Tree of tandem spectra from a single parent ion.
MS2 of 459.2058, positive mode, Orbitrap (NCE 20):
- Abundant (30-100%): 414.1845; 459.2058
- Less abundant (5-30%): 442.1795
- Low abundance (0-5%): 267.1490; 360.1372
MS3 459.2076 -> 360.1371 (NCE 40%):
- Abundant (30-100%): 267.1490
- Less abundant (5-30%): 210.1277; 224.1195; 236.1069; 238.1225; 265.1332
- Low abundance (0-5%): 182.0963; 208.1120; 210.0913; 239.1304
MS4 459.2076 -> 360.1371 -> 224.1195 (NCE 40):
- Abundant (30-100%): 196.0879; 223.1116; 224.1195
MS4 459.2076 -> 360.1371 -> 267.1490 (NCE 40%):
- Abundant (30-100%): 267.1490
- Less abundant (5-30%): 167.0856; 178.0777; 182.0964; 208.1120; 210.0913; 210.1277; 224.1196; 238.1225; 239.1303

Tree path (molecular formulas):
C23H31N4O4S+ -(C5H9NO)-> C18H22N3O3S+ -(CH3NO2S)-> C17H19N2O+
Adduct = [M+H]+
Formula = C23H30N4O4S
Smiles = CCc1ccc(-c2nn(C)c(=O)c3c2CCCC3)cc1S(=O)(=O)N1CCC(C(N)=O)CC1
